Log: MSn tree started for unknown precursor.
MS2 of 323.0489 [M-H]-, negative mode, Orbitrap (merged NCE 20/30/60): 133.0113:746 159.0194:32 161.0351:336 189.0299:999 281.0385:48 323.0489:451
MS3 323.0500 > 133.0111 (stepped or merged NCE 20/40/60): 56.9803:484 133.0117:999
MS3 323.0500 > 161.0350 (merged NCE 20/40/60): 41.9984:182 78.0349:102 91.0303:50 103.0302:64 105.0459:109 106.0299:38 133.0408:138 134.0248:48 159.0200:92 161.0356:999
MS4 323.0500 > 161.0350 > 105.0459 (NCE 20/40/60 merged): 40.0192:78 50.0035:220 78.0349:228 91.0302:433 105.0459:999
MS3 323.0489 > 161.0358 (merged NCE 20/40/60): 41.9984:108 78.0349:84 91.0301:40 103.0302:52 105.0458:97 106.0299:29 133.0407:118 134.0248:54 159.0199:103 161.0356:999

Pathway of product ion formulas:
C17H11N2O3S- -(C9H6N2O3)-> C8H5S-
C17H11N2O3S- -(C9H6OS)-> C8H5N2O2- -(C2O2)-> C6H5N2-
Chemical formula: C17H12N2O3S. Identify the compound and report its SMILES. O=C1COc2ccc(NC(=O)c3cc4ccccc4s3)cc2N1.
